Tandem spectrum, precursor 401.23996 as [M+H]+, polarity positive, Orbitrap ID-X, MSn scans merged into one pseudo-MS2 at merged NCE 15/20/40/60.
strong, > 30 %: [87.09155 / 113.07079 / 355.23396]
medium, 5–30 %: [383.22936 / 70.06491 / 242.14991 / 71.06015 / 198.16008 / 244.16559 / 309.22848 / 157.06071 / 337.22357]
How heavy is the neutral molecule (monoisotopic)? 400.2322. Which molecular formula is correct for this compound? C18H32N4O6. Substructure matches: carboxylic acid, urea, piperazine. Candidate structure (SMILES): OC(=O)C(NC(=O)N1CCN(C(=O)NC(C(=O)O)C(C)CC)CC1)C(C)CC.
